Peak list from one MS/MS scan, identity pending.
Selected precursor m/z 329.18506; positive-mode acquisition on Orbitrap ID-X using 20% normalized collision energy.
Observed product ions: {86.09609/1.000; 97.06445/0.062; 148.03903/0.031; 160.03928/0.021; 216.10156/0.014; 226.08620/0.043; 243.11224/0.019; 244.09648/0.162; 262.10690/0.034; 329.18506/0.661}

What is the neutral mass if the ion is [M+H]+? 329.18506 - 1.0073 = 328.1778 Da.
18 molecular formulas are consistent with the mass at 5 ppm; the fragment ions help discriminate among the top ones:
C14H25ClN6O -0.2 ppm, 98%
C13H25N6O2P +0.4 ppm, 95%
C19H24N2O3 -2.8 ppm, 98%
C10H26FN6O3P -3.1 ppm, 95%
C12H24N8OS -4.9 ppm, 95%
Coverage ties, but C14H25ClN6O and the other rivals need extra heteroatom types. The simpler C19H24N2O3 is right (-2.8 ppm; RDBE 9).
Proposed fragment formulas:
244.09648 C14H14NO3+, loss of C5H11N
226.08620 C14H12NO2+, loss of C5H13NO
148.03903 C8H6NO2+, loss of C11H19NO
97.06445 C6H9O+, loss of C13H16N2O2
86.09609 C5H12N+, loss of C14H13NO3
Annotated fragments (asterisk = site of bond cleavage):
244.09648 *C(=O)CCCCCN1C(=O)c2ccccc2C1=O
148.03903 *N1C(=O)c2ccccc2C1=O
97.06445 *CCCCCC(*)=O
86.09609 *NC1CCCC1
The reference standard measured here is 6-(1,3-Dioxo-1,3-dihydro-isoindol-2-yl)-hexanoic acid cyclopentylamide, C19H24N2O3, O=C(CCCCCN1C(=O)c2ccccc2C1=O)NC1CCCC1.
